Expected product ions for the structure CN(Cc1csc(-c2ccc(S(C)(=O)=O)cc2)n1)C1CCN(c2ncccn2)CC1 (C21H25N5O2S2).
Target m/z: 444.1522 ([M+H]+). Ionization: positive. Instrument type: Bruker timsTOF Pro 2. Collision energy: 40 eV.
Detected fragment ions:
strong (>30%): 108.056 162.103
medium (5-30%): 134.072 252.016
CCS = 209.0
